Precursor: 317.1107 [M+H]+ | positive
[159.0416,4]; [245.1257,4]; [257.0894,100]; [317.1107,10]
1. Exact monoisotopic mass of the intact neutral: 316.1035
2. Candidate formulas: C14H15F3N2O3 (-0.2 ppm), C19H18ClFO (+1.3 ppm), C12H26ClO3PS (+1.7 ppm), C15H19F2O3P (-1.8 ppm), C17H14F2N2O2 (+3.4 ppm); 33 CHNOPSFCl formulas within 5 ppm
3. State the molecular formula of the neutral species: C14H15F3N2O3
4. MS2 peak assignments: 257.0894 C12H12F3N2O+, 245.1257 C12H16F3N2+, 159.0416 C8H6F3+
5. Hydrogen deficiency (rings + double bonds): 7
6. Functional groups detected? carboxylic acid; lactam; tertiary amine; benzene ring; piperazine; trifluoromethyl
7. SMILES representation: N1(Cc2ccccc2C(F)(F)F)CCNC(=O)C1CC(=O)O
8. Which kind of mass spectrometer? Orbitrap ID-X
9. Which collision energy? 20% (normalized)
